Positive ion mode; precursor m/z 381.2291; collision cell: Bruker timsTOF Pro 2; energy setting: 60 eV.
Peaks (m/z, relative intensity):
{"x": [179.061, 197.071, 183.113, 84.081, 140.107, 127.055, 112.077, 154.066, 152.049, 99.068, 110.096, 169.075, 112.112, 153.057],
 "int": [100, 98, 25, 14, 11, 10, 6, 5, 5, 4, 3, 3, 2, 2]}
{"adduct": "[M+H]+", "diagnostic_ions": "84.081 = tetrahydropyridinium (piperidine type)", "formula": "C22H28N4O2", "rdbe": "11", "groups": "tertiary amine; urea; benzene ring; pyridine; piperidine; morpholine", "smiles": "CC1CN(C2CCN(C(=O)Nc3cccnc3-c3ccccc3)CC2)CCO1", "name": "4-(2-methylmorpholin-4-yl)-N-(2-phenylpyridin-3-yl)piperidine-1-carboxamide"}
